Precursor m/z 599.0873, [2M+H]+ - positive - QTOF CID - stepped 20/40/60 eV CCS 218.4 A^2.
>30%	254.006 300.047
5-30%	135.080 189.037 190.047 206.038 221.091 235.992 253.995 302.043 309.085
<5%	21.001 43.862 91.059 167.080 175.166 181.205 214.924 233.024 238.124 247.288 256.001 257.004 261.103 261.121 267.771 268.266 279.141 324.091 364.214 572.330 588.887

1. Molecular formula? C11H13N3O3S2
2. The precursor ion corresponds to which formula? C22H27N6O6S4+
3. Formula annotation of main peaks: 135.080 C9H11O+
4. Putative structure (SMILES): CCOCc1cccc(S(=O)(=O)Nc2nncs2)c1
5. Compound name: 3-(ethoxymethyl)-N-(1,3,4-thiadiazol-2-yl)benzene-1-sulfonamide
